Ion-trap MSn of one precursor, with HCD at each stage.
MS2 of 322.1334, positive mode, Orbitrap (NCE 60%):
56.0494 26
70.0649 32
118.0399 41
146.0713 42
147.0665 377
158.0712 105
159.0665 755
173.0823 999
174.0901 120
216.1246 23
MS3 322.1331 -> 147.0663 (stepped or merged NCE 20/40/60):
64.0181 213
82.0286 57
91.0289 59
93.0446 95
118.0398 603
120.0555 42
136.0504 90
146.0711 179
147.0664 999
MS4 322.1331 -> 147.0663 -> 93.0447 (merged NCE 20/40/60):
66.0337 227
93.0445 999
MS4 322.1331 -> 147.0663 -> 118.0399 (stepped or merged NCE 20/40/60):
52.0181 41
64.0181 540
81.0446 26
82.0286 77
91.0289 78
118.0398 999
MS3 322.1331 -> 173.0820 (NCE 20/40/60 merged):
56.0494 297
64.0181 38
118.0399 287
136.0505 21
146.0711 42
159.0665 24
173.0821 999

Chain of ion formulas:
C14H20N5O2S+ -(C7H13NO2S)-> C7H7N4+ -(C2H2N2)-> C5H5N2+
C14H20N5O2S+ -(C7H13NO2S)-> C7H7N4+ -(CH3N)-> C6H4N3+
C14H20N5O2S+ -(C5H11NO2S)-> C9H9N4+
Adduct: [M+H]+
Formula: C14H19N5O2S
Name: N-methyl-N-[(1-{7H-pyrrolo[2,3-d]pyrimidin-4-yl}azetidin-3-yl)methyl]cyclopropanesulfonamide
Smiles: CN(CC1CN(c2ncnc3[nH]ccc23)C1)S(=O)(=O)C1CC1
